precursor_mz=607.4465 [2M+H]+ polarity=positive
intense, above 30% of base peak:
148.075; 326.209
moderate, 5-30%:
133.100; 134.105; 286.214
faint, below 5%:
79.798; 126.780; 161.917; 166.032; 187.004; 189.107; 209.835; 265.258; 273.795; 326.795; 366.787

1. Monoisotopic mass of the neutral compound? 303.2198
2. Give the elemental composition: C19H29NO2
3. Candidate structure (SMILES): C(C)(C)c1cccc(CC(=O)NCC2(O)CCCC2(C)C)c1
4. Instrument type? Bruker timsTOF Pro 2
5. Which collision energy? 60 eV
6. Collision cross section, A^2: 254.6
